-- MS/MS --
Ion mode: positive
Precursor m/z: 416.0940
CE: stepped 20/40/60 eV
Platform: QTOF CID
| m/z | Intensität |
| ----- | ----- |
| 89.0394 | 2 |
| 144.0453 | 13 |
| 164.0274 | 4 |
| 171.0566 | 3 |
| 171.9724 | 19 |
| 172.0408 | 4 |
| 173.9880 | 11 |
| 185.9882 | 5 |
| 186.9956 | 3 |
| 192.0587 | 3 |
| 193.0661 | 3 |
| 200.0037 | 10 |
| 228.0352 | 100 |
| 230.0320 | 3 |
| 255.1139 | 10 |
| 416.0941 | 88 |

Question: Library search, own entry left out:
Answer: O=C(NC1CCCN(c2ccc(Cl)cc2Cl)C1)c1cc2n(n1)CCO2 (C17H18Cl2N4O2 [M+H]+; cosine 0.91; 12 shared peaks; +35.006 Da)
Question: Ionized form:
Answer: [M+H]+
Question: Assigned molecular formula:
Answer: C21H19Cl2N3O2
Question: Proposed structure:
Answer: O=C(NC1CCCN(c2ccc(Cl)cc2Cl)C1)c1cc2ccccc2c(=O)[nH]1
